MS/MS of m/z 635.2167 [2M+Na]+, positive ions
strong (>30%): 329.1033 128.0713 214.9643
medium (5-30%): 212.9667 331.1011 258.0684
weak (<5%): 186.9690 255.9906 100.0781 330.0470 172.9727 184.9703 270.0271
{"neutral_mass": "306.1135", "formula": "C16H19ClN2O2", "groups": "amide; benzene ring; pyrrolidine; aryl chloride", "smiles": "CC(=O)N1CC(C(=O)N2CCCC2c2ccccc2Cl)C1", "instrument": "Bruker timsTOF Pro 2", "collision_energy": "60 eV", "ccs": "240.5"}
